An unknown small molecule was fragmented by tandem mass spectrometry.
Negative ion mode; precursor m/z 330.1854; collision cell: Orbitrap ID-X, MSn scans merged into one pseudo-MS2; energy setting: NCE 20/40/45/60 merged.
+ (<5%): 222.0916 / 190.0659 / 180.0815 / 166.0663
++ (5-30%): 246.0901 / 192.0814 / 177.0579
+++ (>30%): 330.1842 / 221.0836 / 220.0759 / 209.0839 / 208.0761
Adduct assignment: [M-H]-
Calculated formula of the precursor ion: C23H24NO-
Note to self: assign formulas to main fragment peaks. 221.0836 C15H11NO-; 220.0759 C15H10NO-; 208.0761 C14H10NO-
The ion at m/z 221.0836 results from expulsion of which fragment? C8H13
Which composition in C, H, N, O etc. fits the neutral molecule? C23H25NO
Rings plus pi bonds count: 12
Which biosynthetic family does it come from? Alkaloids / Tryptophan alkaloids
Please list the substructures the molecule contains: benzene ring, indole, prenyl
Enter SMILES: CC(C)=CCCC1(C)C=Cc2c(c(C)cc3c2[nH]c2ccccc23)O1
Which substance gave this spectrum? C23H25NO
